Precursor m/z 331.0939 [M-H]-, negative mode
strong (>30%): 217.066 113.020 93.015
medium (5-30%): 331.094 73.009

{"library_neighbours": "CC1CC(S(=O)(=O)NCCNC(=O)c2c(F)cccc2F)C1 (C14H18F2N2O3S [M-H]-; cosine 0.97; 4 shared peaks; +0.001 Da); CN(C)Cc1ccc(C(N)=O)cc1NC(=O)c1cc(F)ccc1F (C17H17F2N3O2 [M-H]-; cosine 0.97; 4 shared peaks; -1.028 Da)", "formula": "C14H18F2N2O3S", "precursor_ion": "C14H17F2N2O3S-", "rdbe": "6", "groups": "amide; sulfonamide; benzene ring; aryl fluoride", "name": "2,6-difluoro-N-{2-[(1-methylcyclopropyl)methanesulfonamido]ethyl}benzamide", "smiles": "CC1(CS(=O)(=O)NCCNC(=O)c2c(F)cccc2F)CC1", "instrument": "Bruker timsTOF Pro 2", "collision_energy": "20/40/60 eV combined", "ccs": "175.2"}
